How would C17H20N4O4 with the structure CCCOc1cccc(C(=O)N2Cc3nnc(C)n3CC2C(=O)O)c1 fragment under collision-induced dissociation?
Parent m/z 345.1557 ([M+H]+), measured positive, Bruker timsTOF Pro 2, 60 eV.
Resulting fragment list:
65.0387=16 [C5H5+] 77.0389=4 [C6H5+] 79.0540=6 [C6H7+] 91.0543=10 [C7H7+] 93.0336=100 [C6H5O+] 96.0555=2 [C4H6N3+] 105.0701=3 [C8H9+] 107.0491=3 [C7H7O+] 115.0546=2 [C9H7+] 121.0287=59 [C7H5O2+] 135.0808=14 [C9H11O+] 163.0757=13 [C10H11O2+]
